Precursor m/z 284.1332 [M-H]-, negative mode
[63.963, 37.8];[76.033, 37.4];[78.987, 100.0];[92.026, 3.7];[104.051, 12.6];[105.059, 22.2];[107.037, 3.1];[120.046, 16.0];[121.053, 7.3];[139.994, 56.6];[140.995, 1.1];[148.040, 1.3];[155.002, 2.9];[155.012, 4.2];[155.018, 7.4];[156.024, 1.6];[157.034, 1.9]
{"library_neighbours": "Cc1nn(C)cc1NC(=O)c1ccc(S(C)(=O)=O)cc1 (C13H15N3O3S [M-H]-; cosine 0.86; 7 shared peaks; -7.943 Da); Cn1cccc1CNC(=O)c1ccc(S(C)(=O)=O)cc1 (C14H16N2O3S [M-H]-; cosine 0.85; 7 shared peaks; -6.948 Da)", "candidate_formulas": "C7H23N7OS2 (-0.3 ppm), C12H17F2N5O (+1.3 ppm), C11H24FNO4S (-1.9 ppm), C14H23NO3S (+2.1 ppm), C10H23NO8 (-6.6 ppm); 18 CHNOPSFCl formulas within 10 ppm", "formula": "C14H23NO3S", "groups": "sulfone, alcohol, aniline nitrogen, benzene ring", "smiles": "CCC(C)C(C)(O)CNc1ccc(S(C)(=O)=O)cc1", "instrument": "Bruker timsTOF Pro 2", "collision_energy": "60 eV", "ccs": "172.5"}
